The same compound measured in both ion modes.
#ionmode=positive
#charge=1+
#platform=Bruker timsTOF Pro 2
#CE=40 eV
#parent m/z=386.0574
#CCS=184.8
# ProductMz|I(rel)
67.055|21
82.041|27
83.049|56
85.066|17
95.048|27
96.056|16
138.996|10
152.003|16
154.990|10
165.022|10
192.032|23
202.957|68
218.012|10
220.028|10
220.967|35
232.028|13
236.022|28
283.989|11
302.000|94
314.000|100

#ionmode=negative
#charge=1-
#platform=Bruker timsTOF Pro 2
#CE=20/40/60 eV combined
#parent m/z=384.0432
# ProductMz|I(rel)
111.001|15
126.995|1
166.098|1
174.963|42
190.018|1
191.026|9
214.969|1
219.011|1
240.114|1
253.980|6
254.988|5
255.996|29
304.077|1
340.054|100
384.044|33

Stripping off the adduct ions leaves 385.0501 from 386.0574 as [M+H]+, 385.0505 from 384.0432 as [M-H]-.
{"formula": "C15H16ClN3O5S", "fragments": "from the [M-H]- precursor, 340.054 C14H15ClN3O3S-, 255.996 C9H7ClN3O2S-, 253.980 C9H5ClN3O2S-, 174.963 C6H4ClO2S-, 111.001 C6H4Cl-", "smiles": "O=C(O)c1ccc(S(=O)(=O)Nc2ccn(C3CCOCC3)n2)c(Cl)c1"}
